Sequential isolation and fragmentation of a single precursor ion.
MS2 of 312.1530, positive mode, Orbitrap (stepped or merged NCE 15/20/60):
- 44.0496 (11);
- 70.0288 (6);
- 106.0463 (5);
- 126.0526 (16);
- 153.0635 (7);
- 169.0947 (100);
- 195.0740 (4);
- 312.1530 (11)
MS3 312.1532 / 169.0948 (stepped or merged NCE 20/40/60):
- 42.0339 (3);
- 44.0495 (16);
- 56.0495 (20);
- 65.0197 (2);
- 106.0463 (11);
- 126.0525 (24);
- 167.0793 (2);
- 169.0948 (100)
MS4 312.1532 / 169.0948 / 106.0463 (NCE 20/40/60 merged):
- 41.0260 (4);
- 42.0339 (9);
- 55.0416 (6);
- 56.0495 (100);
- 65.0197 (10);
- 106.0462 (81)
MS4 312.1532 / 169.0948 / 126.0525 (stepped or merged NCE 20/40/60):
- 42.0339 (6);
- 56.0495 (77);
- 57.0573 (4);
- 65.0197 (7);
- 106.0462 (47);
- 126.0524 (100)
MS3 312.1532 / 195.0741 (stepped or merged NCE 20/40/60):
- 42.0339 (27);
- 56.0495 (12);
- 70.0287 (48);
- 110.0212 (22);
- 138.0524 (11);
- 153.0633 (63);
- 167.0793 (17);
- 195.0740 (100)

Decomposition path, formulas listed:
C12H21F3N3O3+, minus C6H9NO3 gives C6H12F3N2+, minus C2H6FN gives C4H6F2N+
C12H21F3N3O3+, minus C6H9NO3 gives C6H12F3N2+, minus C2H5N gives C4H7F3N+
C12H21F3N3O3+, minus C5H11NO2 gives C7H10F3N2O+
1. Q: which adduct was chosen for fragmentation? [M+H]+
2. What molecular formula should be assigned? C12H20F3N3O3
3. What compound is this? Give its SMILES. O=C(NCC1COCCO1)N1CCN(CC(F)(F)F)CC1
